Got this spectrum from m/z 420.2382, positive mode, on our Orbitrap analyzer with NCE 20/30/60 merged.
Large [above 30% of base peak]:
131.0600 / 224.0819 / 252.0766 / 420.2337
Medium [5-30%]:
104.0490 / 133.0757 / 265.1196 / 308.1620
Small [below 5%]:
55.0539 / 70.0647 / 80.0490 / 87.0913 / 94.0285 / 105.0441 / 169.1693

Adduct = [M+H]+
Formula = C24H29N5O2
Smiles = c1ccc(-c2nnc(-c3ccccc3)o2)n1CC(=O)N1CCN(C2CCCCC2)CC1
Name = 1-(4-CYCLOHEXYLPIPERAZIN-1-YL)-2-[2-(5-PHENYL-1,3,4-OXADIAZOL-2-YL)-1H-PYRROL-1-YL]ETHAN-1-ONE
